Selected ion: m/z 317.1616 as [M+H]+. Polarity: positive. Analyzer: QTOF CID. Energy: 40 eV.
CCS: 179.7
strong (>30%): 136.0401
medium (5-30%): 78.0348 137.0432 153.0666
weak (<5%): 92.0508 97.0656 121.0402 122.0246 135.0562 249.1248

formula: C16H20N4O3
smiles: COc1ccncc1C(=O)NC1CC(Cn2ccnc2)CC1O
